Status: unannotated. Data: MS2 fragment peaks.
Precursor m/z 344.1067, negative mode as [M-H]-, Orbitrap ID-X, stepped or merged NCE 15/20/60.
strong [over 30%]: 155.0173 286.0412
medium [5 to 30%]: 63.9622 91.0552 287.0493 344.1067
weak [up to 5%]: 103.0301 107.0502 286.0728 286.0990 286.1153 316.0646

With [M-H]- as the ion type, we get M = 344.1067 + 1.0073 = 345.1140.
Neutral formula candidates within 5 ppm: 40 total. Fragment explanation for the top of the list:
C11H20N7O2PS +0.9 ppm, 98%
C12H19F4N3O2S +1.6 ppm, 98%
C17H19N3O3S -2.1 ppm, 99%
Equal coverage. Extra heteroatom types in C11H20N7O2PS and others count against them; C17H19N3O3S stands (-2.1 ppm, RDBE 10).
My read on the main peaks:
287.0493 C14H11N2O3S-, loss of C3H7N
286.0412 C14H10N2O3S-, loss of C3H8N
155.0173 C7H7O2S-, loss of C10H11N3O
91.0552 C7H7-, loss of C10H11N3O3S
63.9622 O2S-, loss of C17H18N3O
Fragment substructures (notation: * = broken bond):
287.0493 *c1noc2ccc(NS(=O)(=O)c3ccc(C)cc3)cc12
286.0412 *c1noc2ccc(NS(=O)(=O)c3ccc(C)cc3)cc12
155.0173 *S(=O)(=O)c1ccc(C)cc1
91.0552 *c1ccc(C)cc1
This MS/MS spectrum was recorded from Cc1ccc(S(=O)(=O)Nc2ccc3onc(CN(C)C)c3c2)cc1, which has the formula C17H19N3O3S.
